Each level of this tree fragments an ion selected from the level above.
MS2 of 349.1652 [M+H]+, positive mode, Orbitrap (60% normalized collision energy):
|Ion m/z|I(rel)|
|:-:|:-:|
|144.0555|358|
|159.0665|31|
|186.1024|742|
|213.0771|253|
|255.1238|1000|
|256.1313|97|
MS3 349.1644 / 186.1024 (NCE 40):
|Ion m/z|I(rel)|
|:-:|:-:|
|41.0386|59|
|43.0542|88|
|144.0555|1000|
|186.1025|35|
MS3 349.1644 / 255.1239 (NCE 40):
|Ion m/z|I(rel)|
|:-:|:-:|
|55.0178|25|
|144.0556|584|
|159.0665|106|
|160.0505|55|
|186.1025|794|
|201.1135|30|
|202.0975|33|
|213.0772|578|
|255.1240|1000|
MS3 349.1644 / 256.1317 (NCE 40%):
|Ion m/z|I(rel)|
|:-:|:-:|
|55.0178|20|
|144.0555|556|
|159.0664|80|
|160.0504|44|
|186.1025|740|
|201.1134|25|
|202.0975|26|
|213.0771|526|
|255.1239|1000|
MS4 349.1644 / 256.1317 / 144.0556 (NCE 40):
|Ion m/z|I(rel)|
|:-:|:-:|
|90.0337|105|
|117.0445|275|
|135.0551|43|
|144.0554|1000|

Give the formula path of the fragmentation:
C20H21N4O2+, minus C6H6O gives C14H15N4O+
C20H21N4O2+, minus C6H5O gives C14H16N4O+
1. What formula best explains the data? C20H20N4O2
2. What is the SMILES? CCCn1cnc2ccc(-c3noc(C(C)Oc4ccccc4)n3)cc21
3. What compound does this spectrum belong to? 6-[5-(1-PHENOXYETHYL)-1,2,4-OXADIAZOL-3-YL]-1-PROPYL-1H-1,3-BENZODIAZOLE
